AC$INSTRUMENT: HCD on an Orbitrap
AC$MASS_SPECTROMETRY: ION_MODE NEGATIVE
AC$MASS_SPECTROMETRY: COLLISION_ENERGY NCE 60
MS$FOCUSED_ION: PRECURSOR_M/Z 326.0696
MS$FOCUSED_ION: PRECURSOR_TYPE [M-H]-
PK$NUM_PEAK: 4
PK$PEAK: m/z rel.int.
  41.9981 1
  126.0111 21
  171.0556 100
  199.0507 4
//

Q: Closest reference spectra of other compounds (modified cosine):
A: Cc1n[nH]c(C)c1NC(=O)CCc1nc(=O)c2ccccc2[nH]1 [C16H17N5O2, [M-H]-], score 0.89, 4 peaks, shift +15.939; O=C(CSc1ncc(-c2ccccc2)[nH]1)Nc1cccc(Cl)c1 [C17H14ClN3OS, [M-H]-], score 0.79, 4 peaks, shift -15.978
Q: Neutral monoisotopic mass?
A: 327.0775
Q: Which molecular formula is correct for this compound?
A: C17H14ClN3O2
Q: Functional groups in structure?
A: amide; benzene ring; pyrimidine; aryl chloride
Q: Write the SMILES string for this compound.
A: c12ccccc1[nH]c(CCC(=O)Nc1cccc(Cl)c1)nc2=O
